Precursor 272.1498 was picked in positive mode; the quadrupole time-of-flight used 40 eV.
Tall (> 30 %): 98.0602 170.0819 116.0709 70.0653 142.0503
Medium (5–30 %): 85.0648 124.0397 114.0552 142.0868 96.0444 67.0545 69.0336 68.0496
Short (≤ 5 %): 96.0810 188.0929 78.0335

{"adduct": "[M+H]+", "formula": "C13H21NO5", "fragments": "170.0819 C8H12NO3+, 116.0709 C5H10NO2+, 98.0602 C5H8NO+", "rdbe": "4", "name": "1-{3-[(oxolan-2-yl)methoxy]propanoyl}pyrrolidine-3-carboxylic acid", "smiles": "O=C(O)C1CCN(C(=O)CCOCC2CCCO2)C1"}
